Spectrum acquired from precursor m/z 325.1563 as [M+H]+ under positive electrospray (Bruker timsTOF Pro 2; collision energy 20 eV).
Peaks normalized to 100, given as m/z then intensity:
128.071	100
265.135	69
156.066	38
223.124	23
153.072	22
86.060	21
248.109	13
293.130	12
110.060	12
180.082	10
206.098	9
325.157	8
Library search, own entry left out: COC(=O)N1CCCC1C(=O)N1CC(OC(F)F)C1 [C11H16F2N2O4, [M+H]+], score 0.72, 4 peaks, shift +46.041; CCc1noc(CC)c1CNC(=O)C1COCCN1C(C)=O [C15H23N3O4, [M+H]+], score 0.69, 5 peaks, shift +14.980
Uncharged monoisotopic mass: 324.1485
Chemical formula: C16H21FN2O4
Resolved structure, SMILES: COCc1cc(CNC(=O)C2CC(O)CN2C(C)=O)ccc1F
Molecule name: (2R,4R)-1-acetyl-N-{[4-fluoro-3-(methoxymethyl)phenyl]methyl}-4-hydroxypyrrolidine-2-carboxamide
